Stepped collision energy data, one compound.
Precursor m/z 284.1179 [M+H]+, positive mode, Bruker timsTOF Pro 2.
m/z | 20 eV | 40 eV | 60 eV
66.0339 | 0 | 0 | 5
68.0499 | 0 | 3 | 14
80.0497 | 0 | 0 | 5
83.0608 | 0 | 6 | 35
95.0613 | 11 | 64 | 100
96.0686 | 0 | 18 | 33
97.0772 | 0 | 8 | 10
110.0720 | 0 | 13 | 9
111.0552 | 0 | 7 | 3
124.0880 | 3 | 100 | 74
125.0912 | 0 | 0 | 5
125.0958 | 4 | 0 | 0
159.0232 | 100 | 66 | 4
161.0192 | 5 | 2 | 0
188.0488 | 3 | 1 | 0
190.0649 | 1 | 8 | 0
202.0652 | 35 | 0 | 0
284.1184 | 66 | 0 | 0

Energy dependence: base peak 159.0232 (C5H7N2O2S+) at low CE -> 95.0613 (C5H7N2+) at high CE.
{"fragments": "202.0652 C7H12N3O2S+; 159.0232 C5H7N2O2S+; 124.0880 C6H10N3+; 110.0720 C5H8N3+; 96.0686 C5H8N2+; 95.0613 C5H7N2+; 83.0608 C4H7N2+", "formula": "C11H17N5O2S", "smiles": "Cc1n[nH]c(C)c1S(=O)(=O)N(C)Cc1cnn(C)c1"}
